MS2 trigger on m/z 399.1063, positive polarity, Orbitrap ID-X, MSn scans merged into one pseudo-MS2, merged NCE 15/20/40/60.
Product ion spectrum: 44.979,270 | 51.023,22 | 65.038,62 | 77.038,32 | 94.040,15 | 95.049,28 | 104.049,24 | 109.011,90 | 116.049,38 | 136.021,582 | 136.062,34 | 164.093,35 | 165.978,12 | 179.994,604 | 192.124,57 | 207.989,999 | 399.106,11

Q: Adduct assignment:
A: [M+H]+
Q: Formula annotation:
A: C18H18N6OS2
Q: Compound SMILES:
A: CCN(CC)c1ncc(C#N)c(NC(=O)CSc2nc3ccccc3s2)n1
